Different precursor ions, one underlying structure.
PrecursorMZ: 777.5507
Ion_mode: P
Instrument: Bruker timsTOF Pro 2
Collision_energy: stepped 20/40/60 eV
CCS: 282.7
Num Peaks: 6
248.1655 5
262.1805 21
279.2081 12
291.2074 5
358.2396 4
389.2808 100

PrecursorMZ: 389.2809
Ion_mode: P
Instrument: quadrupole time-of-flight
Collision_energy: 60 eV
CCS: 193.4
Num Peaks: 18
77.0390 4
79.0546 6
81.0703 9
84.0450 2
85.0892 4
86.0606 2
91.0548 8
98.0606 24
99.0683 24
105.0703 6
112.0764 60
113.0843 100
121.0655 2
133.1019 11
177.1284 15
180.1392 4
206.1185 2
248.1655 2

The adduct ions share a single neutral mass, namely 388.2717 from 777.5507 as [2M+H]+, 388.2736 from 389.2809 as [M+H]+.
Question: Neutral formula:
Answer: C23H36N2O3
Question: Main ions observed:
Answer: from the [2M+H]+ precursor, 389.2808 C23H37N2O3+; 291.2074 C17H27N2O2+; 279.2081 C16H27N2O2+; 262.1805 C16H24NO2+; 248.1655 C15H22NO2+
Question: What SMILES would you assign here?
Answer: CC(Oc1cccc(C(C)(C)C)c1)C(=O)N1CCN(C)C2(CCOCC2)CC1
